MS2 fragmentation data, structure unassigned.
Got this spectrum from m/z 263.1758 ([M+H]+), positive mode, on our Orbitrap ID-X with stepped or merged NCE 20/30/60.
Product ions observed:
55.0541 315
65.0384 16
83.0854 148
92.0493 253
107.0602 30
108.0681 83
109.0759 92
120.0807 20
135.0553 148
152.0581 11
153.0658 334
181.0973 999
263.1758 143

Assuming [M+H]+, what neutral mass results? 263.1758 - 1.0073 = 262.1685 Da.
5 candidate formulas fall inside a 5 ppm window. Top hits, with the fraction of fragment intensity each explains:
C8H22N8S -1.1 ppm, 67%
C15H22N2O2 +1.5 ppm, 100%
C10H23ClN6 +4.8 ppm, 25%
Discriminating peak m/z 135.0553: C15H22N2O2 explains as C7H7N2O+; C8H22N8S has no candidate.
Fragment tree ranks C15H22N2O2 first (+1.5 ppm, RDBE 6).
Assigned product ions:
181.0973 C9H13N2O2+, loss of C6H10
153.0658 C7H9N2O2+, loss of C8H14
135.0553 C7H7N2O+, loss of C8H16O
109.0759 C6H9N2+, loss of C9H14O2
92.0493 C6H6N+, loss of C9H17NO2
83.0854 C6H11+, loss of C9H12N2O2
55.0541 C4H7+, loss of C11H16N2O2
Give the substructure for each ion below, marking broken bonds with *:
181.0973 *Nc1ccc(C(=O)OCC)cc1N
153.0658 *Nc1ccc(C(=O)O*)cc1N
135.0553 *Nc1ccc(C(*)=O)cc1N
109.0759 *Nc1ccc(*)cc1N
Answer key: Ferrostatin-1 (C15H22N2O2); SMILES CCOC(=O)c1ccc(NC2CCCCC2)c(N)c1
